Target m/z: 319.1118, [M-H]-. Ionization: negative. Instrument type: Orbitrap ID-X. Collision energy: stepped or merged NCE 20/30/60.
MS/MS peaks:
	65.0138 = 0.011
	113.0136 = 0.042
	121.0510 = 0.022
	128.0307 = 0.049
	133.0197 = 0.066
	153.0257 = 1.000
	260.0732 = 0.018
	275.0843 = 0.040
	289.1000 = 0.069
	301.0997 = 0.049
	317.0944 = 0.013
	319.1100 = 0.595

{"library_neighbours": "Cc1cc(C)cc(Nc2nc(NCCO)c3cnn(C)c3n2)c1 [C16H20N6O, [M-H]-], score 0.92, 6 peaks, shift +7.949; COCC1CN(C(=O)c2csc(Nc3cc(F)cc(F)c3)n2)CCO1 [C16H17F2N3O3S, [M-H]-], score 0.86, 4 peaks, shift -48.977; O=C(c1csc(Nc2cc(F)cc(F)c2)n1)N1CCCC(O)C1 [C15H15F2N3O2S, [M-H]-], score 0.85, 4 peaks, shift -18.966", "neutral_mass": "320.1197", "formula": "C14H14F2N6O", "fragments": "301.0997 C14H11F2N6-; 289.1000 C13H11F2N6-; 275.0843 C12H9F2N6-; 128.0307 C6H4F2N-", "neutral_losses": "H2O (water) to 301.0997; CH2O (formaldehyde) to 289.1000", "smiles": "Cn1ncc2c(NCCO)nc(Nc3ccc(F)c(F)c3)nc21"}
